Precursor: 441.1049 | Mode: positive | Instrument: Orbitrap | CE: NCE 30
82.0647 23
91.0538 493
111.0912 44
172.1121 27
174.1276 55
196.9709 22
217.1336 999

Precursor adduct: [M+H]+
Formula: C20H21BrN6O
Can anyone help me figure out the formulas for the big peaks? 217.1336 C13H17N2O+, 174.1276 C12H16N+, 111.0912 C6H11N2+, 91.0538 C7H7+
Anything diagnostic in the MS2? 91.0538 = benzyl/tropylium
Q: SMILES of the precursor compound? O=C(NC1CCN(Cc2ccccc2)CC1)c1nnn(-c2ccc(Br)cc2)n1
